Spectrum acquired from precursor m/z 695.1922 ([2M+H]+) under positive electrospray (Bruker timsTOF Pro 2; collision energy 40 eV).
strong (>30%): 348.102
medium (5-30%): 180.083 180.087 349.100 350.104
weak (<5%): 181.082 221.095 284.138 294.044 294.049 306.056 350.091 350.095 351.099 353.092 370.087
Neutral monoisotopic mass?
347.0940
Deduce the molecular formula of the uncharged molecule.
C16H17N3O4S
Top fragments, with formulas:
180.083 C10H14NS+
Report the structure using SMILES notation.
CC1CCN(C(=O)CN2C(=O)C(=O)N(C)C2=O)c2ccccc2S1
